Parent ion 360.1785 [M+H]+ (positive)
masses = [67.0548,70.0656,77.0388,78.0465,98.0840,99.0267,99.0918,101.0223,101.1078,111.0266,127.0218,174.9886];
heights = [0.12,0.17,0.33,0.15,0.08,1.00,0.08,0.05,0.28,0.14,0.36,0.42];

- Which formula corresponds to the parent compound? C16H29N3O2S2
- Proposed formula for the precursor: C16H30N3O2S2+
- Determine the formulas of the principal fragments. 174.9886 C6H7O2S2+, 101.1078 C5H13N2+, 99.0267 C5H7S+, 78.0465 C6H6+, 70.0656 C4H8N+
- How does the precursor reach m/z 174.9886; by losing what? C10H23N3
- Give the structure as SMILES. CCc1ccc(S(=O)(=O)NCC(C(C)C)N2CCN(C)CC2)s1
- Which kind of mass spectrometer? Bruker timsTOF Pro 2
- Energy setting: 60 eV
- CCS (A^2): 183.7
